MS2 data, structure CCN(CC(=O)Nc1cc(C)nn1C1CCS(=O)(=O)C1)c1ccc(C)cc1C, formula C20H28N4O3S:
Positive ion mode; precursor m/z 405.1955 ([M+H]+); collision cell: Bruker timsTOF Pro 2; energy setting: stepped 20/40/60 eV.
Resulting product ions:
405.1960:61
287.1877:4
162.1286:100
147.1051:4
134.0975:10
132.0818:13
CCS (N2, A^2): 201.8
